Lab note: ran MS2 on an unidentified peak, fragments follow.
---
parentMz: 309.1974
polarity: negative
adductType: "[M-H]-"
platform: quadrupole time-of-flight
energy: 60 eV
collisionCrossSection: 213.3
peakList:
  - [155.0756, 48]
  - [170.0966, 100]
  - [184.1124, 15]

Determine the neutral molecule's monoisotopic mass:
310.2045
Precursor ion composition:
C20H25N2O-
Major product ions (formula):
184.1124 C13H14N-, 170.0966 C12H12N-
m/z 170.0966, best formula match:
C12H12N-
What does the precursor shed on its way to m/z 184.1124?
C7H11NO
State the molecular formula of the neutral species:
C20H26N2O
Ring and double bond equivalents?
9
Detected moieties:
amide; benzene ring; indole; piperidine
What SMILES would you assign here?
CCc1cccc2c(C3CCN(C(=O)C4(C)CC4)CC3)c[nH]c12
